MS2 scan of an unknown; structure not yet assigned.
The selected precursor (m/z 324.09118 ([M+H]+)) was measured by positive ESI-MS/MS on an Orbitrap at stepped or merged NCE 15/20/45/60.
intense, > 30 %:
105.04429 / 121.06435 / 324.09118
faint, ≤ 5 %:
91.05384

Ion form [M+H]+; neutral M computed as 324.09118 - 1.0073 = 323.0839.
Accurate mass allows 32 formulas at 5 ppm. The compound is C16H13N5OS (-0.5 ppm, 13 rings plus double bonds).
Sub-formulas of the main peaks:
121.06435 C8H9O+, loss of C8H5N5S; methoxybenzyl
91.05384 C7H7+, loss of C9H7N5OS; benzyl/tropylium
Identification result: 6-(4-methoxybenzyl)-3-(pyridin-3-yl)[1,2,4]triazolo[3,4-b][1,3,4]thiadiazole (C16H13N5OS) with SMILES COc1ccc(Cc2nn3c(-c4cccnc4)nnc3s2)cc1.
